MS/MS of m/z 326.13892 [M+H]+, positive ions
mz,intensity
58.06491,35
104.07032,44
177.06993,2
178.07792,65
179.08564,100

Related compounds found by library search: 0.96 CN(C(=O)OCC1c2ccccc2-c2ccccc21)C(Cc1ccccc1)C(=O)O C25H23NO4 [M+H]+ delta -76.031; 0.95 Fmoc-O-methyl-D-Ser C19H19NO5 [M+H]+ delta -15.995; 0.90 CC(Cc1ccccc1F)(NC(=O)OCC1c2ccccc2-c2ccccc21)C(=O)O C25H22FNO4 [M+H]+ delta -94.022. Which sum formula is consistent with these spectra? C19H19NO4. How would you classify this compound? Fluorenes. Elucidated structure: CC(C(=O)O)N(C)C(=O)OCC1c2ccccc2-c2ccccc21. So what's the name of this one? Fmoc-N-Me-Ala-OH. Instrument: Orbitrap ID-X. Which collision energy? merged NCE 15/20/60.
